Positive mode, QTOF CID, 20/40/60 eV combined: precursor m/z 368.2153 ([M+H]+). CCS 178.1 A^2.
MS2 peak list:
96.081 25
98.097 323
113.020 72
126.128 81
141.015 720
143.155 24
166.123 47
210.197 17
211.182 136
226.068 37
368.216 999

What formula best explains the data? C19H27F2N3O2
What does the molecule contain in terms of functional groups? amide, tertiary amine, benzene ring, piperidine, aryl fluoride
Output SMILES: CN(C)CC1CCN(C(=O)CCCNC(=O)c2ccc(F)cc2F)CC1
